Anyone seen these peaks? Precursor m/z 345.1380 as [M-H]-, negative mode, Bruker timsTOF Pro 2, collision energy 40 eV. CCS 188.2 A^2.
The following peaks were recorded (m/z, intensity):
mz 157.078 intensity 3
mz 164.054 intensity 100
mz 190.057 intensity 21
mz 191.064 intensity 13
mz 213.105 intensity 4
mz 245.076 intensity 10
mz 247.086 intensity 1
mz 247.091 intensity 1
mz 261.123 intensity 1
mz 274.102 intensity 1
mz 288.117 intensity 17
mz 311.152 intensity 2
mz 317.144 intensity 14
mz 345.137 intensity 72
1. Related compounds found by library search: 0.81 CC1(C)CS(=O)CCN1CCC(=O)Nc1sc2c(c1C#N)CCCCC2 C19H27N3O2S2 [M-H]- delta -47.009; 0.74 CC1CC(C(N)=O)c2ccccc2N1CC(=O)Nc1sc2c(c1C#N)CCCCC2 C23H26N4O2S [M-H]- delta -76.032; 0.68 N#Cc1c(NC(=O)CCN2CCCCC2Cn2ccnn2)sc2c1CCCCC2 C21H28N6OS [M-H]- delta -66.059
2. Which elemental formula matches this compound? C17H22N4O2S
3. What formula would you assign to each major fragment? 317.144 C16H21N4OS-, 288.117 C15H18N3OS-, 191.064 C10H11N2S-, 190.057 C10H10N2S-, 164.054 C9H10NS-
4. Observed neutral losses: CO (carbon monoxide) to 317.144
5. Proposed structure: N#Cc1c(NC(=O)CCN2CCNC(=O)C2)sc2c1CCCCC2
